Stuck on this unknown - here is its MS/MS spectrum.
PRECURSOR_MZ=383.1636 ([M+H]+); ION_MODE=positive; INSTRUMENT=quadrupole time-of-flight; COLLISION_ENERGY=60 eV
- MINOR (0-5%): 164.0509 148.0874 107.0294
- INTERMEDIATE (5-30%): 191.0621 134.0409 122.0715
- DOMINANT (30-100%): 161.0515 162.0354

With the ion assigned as [M+H]+, the free molecule has mass 383.1636 - 1.0073 = 382.1563.
Taking C19H19FN6O2 from the 105 candidates at 10 ppm (+2.5 ppm error, RDBE 13).
Observed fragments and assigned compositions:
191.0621 C10H8FN2O+, loss of C9H12N4O
162.0354 C9H5FNO+, loss of C10H15N5O
161.0515 C9H6FN2+, loss of C10H14N4O2
148.0874 C8H10N3+, loss of C11H10FN3O2
122.0715 C6H8N3+, loss of C13H12FN3O2
Best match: Cc1cc2c(=O)n(CC(=O)N3CCN(c4ncccn4)CC3)cnc2cc1F [C19H19FN6O2]
